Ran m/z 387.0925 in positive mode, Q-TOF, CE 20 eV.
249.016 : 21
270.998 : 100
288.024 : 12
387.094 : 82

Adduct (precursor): [M+Na]+
Neutral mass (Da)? 364.1028
Which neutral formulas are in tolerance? C16H20N4O2S2 (+1.4 ppm), C8H16F4N8O2S (-5.6 ppm), C26H14F2 (-8.5 ppm); 132 CHNOPSFCl formulas within 10 ppm
Give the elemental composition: C16H20N4O2S2
Q: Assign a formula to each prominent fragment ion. 288.024 C11H11N3NaOS2+, 270.998 C11H8N2NaOS2+, 249.016 C11H9N2OS2+
Does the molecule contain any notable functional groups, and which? amide, imide, urea, thioether, thiophene, pyrimidine
Elucidated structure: CC(C)(C)NC(=O)NC(=O)CSc1ncnc2sc3c(c12)CCC3
